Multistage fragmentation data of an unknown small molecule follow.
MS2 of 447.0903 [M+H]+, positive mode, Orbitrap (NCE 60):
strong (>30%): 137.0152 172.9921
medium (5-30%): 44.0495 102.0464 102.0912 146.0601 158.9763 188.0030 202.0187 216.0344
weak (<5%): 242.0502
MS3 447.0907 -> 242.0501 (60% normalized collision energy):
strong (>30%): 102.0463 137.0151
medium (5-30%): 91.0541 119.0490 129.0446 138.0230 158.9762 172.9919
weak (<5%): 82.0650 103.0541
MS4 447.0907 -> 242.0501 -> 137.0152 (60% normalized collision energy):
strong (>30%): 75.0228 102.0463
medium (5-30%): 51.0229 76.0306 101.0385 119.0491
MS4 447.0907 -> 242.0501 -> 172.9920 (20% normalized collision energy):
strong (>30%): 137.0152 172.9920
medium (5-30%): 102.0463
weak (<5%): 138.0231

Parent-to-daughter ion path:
C19H25Cl2N2O4S+ -(C7H11NO4S)-> C12H14Cl2N+ -(C4H8ClN)-> C8H6Cl+
C19H25Cl2N2O4S+ -(C7H11NO4S)-> C12H14Cl2N+ -(C4H7N)-> C8H7Cl2+
Formula: C19H24Cl2N2O4S. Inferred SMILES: c1c(CCN(C)CC(O)COc2ccc(NS(C)(=O)=O)cc2)ccc(Cl)c1Cl.
